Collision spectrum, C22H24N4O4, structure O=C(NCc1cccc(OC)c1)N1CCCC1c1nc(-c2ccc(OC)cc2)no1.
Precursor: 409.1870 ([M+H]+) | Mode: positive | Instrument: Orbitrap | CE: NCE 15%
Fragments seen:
strong (>30%): 70.0650 246.1237
medium (5-30%): 233.1284 261.1233 409.1866
weak (<5%): 366.1806 121.0649
